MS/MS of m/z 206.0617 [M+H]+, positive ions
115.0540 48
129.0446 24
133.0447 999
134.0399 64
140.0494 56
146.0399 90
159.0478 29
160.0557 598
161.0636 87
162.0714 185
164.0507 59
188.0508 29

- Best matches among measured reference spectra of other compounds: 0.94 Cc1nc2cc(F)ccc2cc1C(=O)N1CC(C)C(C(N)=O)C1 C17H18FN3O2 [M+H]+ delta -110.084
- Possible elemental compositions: C6H11F4NS (-2.0 ppm), C11H8FNO2 (+2.5 ppm), C8H9F2NO3 (-3.1 ppm)
- Candidate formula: C11H8FNO2
- Calculate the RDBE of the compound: 8
- Any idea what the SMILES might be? c1cc2cc(C(=O)O)c(C)nc2cc1F
- MS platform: Orbitrap ID-X
- Collision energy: 60% (normalized)
